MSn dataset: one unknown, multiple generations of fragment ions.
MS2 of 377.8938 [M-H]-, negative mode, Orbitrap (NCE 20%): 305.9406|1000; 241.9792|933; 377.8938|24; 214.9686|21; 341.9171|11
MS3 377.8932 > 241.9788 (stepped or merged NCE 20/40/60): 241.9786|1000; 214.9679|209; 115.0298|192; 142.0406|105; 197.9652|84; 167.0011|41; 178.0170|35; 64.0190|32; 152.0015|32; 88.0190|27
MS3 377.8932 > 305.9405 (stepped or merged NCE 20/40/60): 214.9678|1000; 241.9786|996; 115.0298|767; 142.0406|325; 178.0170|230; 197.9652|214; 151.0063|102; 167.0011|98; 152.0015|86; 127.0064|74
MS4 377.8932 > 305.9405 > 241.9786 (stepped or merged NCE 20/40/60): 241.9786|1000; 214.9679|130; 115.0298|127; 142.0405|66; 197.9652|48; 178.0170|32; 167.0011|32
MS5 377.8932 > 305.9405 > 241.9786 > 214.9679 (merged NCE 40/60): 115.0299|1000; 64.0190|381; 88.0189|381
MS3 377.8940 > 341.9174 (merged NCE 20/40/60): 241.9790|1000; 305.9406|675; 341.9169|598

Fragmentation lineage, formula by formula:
C8H7Cl3N3O4S2- -(Cl2H2O2S)-> C8H5ClN3O2S-
C8H7Cl3N3O4S2- -(Cl2H2)-> C8H5ClN3O4S2- -(O2S)-> C8H5ClN3O2S- -(CHN)-> C7H4ClN2O2S-
C8H7Cl3N3O4S2- -(ClH)-> C8H6Cl2N3O4S2-
Q: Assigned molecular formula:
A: C8H8Cl3N3O4S2
Q: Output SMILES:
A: NS(=O)(=O)c1cc2c(cc1Cl)NC(C(Cl)Cl)NS2(=O)=O
